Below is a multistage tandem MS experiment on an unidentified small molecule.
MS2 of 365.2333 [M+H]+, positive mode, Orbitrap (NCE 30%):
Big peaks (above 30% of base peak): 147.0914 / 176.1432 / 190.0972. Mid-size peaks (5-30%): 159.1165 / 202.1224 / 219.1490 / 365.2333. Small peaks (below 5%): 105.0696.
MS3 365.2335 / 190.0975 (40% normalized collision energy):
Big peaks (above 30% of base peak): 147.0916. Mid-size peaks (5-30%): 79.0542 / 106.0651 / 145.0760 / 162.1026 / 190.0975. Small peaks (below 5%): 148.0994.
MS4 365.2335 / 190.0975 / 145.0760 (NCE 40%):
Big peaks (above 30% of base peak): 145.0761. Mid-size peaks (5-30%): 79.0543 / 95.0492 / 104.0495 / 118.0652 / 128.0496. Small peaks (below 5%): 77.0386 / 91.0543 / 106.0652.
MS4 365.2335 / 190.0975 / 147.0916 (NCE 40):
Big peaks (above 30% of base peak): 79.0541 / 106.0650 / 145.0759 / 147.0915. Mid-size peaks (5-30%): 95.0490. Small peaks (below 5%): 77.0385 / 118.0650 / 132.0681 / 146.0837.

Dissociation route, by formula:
C22H29N4O+, minus C12H17N gives C10H12N3O+, minus CH3NO gives C9H9N2+
C22H29N4O+, minus C12H17N gives C10H12N3O+, minus CHNO gives C9H11N2+
{"formula": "C22H28N4O", "smiles": "Cc1ccc(CC2CCCN2C(=O)NC2CCCc3nc(C)ncc32)cc1"}
